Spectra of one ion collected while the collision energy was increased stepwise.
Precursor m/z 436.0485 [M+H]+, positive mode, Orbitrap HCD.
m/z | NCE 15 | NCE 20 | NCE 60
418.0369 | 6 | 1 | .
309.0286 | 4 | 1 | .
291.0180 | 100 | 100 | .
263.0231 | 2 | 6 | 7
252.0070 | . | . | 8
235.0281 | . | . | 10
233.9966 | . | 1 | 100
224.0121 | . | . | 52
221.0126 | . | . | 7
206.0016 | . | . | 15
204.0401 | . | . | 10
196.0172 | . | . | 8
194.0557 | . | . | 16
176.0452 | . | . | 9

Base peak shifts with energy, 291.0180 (C11H7N4O4S+) first, then 233.9966 (C9H4N3O3S+) at the top of the ramp.
1. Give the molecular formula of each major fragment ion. 291.0180 C11H7N4O4S+, 235.0281 C9H7N4O2S+, 233.9966 C9H4N3O3S+, 206.0016 C8H4N3O2S+, 204.0401 C9H6N3O3+
2. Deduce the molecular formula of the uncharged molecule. C17H14ClN5O5S
3. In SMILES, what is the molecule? O=C(O)CCc1nc2c(=O)[nH]c(SCC(=O)Nc3cccc(Cl)c3)nc2[nH]c1=O
